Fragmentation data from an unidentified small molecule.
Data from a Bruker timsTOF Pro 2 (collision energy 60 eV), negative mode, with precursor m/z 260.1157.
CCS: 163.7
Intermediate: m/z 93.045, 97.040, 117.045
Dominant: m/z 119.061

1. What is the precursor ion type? [M-H]-
2. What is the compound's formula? C12H15N5O2
3. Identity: 1-methyl-2-oxo-N-(4,5,6,7-tetrahydro-1H-indazol-7-yl)-2,3-dihydro-1H-imidazole-4-carboxamide
4. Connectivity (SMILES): Cn1cc(C(=O)NC2CCCc3cn[nH]c32)[nH]c1=O
